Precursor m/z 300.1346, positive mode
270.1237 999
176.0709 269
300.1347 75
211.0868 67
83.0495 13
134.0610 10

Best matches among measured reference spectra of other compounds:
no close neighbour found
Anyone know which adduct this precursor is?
[M+H-CH3OH]+
Which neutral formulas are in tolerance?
C9H23ClFN7O3 (+0.1 ppm), C17H21N3O4 (+1.0 ppm), C9H25N5O6S (+3.0 ppm); 45 CHNOPSFCl formulas within 10 ppm
Formula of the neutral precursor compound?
C17H21N3O4
Assigned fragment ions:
270.1237 C15H16N3O2+; 211.0868 C13H11N2O+
Tentative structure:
COC1(c2noc(-c3ccc(CNC(C)=O)cc3)n2)CCOCC1
Which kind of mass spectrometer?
Bruker timsTOF Pro 2
CE:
20 eV
Collision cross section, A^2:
173.7
